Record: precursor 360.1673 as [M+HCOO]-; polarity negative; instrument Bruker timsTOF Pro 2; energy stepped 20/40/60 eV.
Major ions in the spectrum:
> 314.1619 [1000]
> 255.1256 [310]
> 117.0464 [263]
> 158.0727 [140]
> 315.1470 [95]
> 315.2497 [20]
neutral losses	CH2O2 (formic acid from the adduct) to 314.1619
formula	C16H21N5O2
smiles	NC(=O)CC1(O)CCCN(Cc2nncn2-c2ccccc2)C1
